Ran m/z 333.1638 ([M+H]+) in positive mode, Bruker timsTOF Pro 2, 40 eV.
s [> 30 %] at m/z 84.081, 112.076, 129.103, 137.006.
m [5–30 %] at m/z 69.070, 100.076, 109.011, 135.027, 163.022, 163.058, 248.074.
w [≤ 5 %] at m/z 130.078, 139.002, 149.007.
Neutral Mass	332.1558
Precursor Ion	C18H25N2O2S+
Fragments	163.058 C10H11S+, 137.006 C7H5OS+, 135.027 C8H7S+, 129.103 C6H13N2O+, 112.076 C6H10NO+, 109.011 C6H5S+, 84.081 C5H10N+, 69.070 C5H9+
Diagnostic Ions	84.081 = tetrahydropyridinium (piperidine type), 69.070 = prenyl cation
Formula	C18H24N2O2S
Rdbe	8
Groups	amide, thioether, benzene ring, piperidine, prenyl
Smiles	CC(C)=CCSc1ccccc1C(=O)N1CCCC(C(N)=O)C1
Name	1-{2-[(3-methylbut-2-en-1-yl)sulfanyl]benzoyl}piperidine-3-carboxamide
